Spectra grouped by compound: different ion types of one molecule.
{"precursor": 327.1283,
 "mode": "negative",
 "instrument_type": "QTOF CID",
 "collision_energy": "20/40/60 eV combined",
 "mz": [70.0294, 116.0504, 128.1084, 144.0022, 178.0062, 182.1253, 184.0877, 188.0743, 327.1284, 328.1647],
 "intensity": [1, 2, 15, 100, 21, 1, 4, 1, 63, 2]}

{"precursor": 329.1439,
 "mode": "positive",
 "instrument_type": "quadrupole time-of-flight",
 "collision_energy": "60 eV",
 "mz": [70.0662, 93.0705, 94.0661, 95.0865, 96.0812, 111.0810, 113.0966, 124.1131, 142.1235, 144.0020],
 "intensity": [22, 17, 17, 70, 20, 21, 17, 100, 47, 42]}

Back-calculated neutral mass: 328.1356 from 327.1283 as [M-H]-; 328.1366 from 329.1439 as [M+H]+.
- Which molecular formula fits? C16H22ClFN2O2
- Which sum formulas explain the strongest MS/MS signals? from the [M+H]+ precursor, 144.0020 C6H4ClFN+; 142.1235 C8H16NO+; 124.1131 C8H14N+; 95.0865 C7H11+; 70.0662 C4H8N+
- Candidate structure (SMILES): CCC1(CO)CCCN1CCC(=O)Nc1ccc(Cl)cc1F
